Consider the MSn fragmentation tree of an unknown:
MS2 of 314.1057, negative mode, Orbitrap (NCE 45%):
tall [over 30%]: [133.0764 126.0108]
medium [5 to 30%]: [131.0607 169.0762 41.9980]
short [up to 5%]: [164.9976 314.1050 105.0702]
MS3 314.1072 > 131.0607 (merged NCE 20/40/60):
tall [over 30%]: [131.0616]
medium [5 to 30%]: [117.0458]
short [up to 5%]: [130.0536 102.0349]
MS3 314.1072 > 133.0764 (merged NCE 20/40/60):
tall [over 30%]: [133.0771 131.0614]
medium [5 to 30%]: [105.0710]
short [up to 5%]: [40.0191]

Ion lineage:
C17H17ClN3O- -(C9H10ClNO)-> C8H7N2-
C17H17ClN3O- -(C9H8ClNO)-> C8H9N2-
1. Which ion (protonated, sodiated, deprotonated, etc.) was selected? [M-H]-
2. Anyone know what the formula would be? C17H18ClN3O
3. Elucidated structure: CC(=NNC(=O)C(C)Nc1cccc(Cl)c1)c1ccccc1
